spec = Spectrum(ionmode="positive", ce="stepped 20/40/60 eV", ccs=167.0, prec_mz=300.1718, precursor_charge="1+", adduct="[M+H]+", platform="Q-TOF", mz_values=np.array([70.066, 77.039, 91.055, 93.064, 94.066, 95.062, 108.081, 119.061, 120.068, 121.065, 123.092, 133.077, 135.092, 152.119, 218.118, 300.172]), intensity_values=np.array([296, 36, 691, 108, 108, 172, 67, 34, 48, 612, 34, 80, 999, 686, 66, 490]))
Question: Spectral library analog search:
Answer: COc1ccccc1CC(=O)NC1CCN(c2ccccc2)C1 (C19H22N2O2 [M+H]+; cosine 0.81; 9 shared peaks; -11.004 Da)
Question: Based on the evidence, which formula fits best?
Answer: C17H21N3O2
Question: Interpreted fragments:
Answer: 152.119 C8H14N3+; 135.092 C8H11N2+; 91.055 C7H7+
Question: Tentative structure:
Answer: COc1ccccc1CC(=O)N1CCCC1c1cnn(C)c1
